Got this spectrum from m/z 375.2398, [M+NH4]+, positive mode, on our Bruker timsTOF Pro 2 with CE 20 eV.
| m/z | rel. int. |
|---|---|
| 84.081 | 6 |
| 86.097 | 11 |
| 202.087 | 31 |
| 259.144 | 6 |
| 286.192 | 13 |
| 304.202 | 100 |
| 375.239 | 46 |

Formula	C20H27N3O3
Fragments	304.202 C17H26N3O2+; 286.192 C17H24N3O+; 202.087 C12H12NO2+
Diagnostic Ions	84.081 = tetrahydropyridinium (piperidine type)
Smiles	c1cccc(C(=O)N2CCC(CNC(C)=O)CC2)c1N(C)C(=O)C1CC1
